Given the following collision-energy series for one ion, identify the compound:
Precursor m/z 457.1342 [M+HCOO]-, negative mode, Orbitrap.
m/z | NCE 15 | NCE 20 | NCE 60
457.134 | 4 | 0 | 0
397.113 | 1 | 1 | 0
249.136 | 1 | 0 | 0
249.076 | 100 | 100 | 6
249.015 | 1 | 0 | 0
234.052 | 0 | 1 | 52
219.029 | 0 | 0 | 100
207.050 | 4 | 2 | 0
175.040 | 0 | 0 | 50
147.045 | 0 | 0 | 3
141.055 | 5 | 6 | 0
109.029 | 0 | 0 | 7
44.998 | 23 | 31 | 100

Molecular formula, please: C19H24O10. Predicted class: Coumarins and derivatives / Coumarin glycosides. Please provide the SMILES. COc1cc(C)c2c(OC)c(C)c(=O)oc2c1OC1OC(CO)C(O)C(O)C1O.
